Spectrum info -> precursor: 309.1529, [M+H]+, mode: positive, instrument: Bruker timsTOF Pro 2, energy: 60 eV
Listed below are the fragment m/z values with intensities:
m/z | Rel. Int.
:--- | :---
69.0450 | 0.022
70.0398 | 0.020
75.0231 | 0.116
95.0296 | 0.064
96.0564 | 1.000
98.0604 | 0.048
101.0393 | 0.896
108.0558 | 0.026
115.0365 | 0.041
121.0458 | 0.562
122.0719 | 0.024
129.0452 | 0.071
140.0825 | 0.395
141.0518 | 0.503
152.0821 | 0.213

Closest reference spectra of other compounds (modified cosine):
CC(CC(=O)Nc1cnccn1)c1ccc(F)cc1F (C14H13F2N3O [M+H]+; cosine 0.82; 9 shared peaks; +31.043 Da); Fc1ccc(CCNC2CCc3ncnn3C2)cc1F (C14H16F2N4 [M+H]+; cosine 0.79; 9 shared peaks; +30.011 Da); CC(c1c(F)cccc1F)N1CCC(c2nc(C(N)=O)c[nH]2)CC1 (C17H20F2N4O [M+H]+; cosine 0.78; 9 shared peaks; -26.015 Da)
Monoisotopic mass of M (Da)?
308.1449
Formulas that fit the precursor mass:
C12H19F3N4O2 (-1.3 ppm), C15H18F2N4O (+2.5 ppm), C9H20N6O6 (+3.9 ppm), C15H26F2S2 (+4.0 ppm); 27 CHNOPSFCl formulas within 10 ppm
Candidate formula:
C15H18F2N4O
Assign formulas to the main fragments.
152.0821 C7H10N3O+, 141.0518 C8H7F2+, 140.0825 C6H10N3O+, 115.0365 C6H5F2+, 95.0296 C6H4F+, 75.0231 C6H3+
Which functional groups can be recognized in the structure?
secondary amine, benzene ring, aryl fluoride
Proposed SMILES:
CC(NCc1nnc2n1CCOCC2)c1ccc(F)cc1F
Common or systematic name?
[(1S)-1-(2,4-difluorophenyl)ethyl]({5H,6H,8H,9H-[1,2,4]triazolo[4,3-d][1,4]oxazepin-3-yl}methyl)amine
